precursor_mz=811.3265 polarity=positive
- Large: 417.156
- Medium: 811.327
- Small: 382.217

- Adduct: [2M+Na]+
- Neutral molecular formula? C18H26N4O4S
- Formula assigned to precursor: C36H52N8NaO8S2+
- Instrument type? Bruker timsTOF Pro 2
- Which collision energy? 20 eV
- CCS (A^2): 260.9
